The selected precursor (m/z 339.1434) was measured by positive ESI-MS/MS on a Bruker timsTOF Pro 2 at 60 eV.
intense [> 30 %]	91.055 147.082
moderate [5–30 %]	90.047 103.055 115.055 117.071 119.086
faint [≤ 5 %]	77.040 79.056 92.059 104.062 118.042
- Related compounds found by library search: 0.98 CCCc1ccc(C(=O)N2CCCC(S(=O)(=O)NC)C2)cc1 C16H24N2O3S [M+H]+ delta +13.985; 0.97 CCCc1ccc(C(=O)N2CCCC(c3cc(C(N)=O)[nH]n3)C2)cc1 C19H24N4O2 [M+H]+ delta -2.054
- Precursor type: [M+H]+
- Determine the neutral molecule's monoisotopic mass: 338.1354
- Candidate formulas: C16H17F3N4O (+2.0 ppm), C10H22N6O5S (-3.3 ppm), C13H18N6O5 (+6.7 ppm), C12H23ClF4N2O2 (-6.8 ppm), C11H24ClN6O2P (-7.6 ppm); 57 CHNOPSFCl formulas within 10 ppm
- Elemental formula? C16H17F3N4O
- Give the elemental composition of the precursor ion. C16H18F3N4O+
- Assign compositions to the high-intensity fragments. 147.082 C10H11O+
- Functional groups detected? amide; benzene ring; trifluoromethyl
- Report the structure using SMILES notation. CCCc1ccc(C(=O)N2CCn3c(nnc3C(F)(F)F)C2)cc1
- Structure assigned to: 7-(4-propylbenzoyl)-3-(trifluoromethyl)-5H,6H,7H,8H-[1,2,4]triazolo[4,3-a]pyrazine
